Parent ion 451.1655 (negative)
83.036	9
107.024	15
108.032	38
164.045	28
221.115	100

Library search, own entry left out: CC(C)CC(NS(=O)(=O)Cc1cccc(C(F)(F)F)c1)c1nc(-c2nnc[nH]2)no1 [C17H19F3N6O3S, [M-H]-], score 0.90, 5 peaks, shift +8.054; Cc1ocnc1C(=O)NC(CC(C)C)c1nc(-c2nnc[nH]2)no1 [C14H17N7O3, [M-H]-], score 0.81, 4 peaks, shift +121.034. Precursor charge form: [M+Cl]-. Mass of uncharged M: 416.1961. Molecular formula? C23H24N6O2. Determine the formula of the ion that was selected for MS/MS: C23H24ClN6O2-. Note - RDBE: 15. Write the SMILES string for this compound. CC(C)CC(NC(=O)Cc1ccc(-c2ccccc2)cc1)c1nc(-c2ncn[nH]2)no1. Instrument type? Orbitrap ID-X, MSn scans merged into one pseudo-MS2. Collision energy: NCE 20/30/40/60 merged.
